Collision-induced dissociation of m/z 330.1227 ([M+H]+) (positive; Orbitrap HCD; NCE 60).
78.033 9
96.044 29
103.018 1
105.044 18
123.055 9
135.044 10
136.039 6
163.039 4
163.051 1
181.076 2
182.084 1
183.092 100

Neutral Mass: 329.1164
Formula: C20H15N3O2
Fragments: 136.039 C7H6NO2+, 96.044 C5H6NO+, 78.033 C5H4N+
Smiles: c1ccc(-c2nc3ccccn3c2Nc2ccc3c(c2)OCO3)cc1
